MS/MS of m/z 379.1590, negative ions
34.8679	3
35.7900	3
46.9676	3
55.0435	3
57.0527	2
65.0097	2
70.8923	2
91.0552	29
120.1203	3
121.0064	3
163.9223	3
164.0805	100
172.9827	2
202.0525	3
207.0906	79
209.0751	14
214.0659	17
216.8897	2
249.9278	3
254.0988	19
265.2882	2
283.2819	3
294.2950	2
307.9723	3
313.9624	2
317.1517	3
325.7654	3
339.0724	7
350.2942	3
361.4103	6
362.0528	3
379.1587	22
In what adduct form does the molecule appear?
[M-H]-
What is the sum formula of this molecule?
C18H22F2N4O3
Can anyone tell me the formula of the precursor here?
C18H21F2N4O3-
Key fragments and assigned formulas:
91.0552 C7H7-
Which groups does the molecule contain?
amide, methoxy, benzene ring
Please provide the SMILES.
COCc1nc2n(n1)CC(NC(=O)c1cc(C)c(OC(F)F)c(C)c1)CC2
MS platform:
Bruker timsTOF Pro 2
Which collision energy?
40 eV
Collision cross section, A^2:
207.7
